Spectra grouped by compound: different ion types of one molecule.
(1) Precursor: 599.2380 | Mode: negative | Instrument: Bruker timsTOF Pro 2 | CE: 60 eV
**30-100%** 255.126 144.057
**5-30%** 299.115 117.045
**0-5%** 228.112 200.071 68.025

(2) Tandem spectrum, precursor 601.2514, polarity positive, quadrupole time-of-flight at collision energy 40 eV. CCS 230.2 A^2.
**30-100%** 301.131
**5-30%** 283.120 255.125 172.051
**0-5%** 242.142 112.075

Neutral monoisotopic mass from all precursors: 300.1226 from 599.2380 as [2M-H]-, 300.1221 from 601.2514 as [2M+H]+.
1. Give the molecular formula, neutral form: C15H16N4O3
2. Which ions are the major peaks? from the [2M-H]- precursor, 299.115 C15H15N4O3-; 255.126 C14H15N4O-; 144.057 C8H6N3-
3. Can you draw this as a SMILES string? O=C(O)C1CCCN(C(=O)c2cccc(-n3cncn3)c2)C1
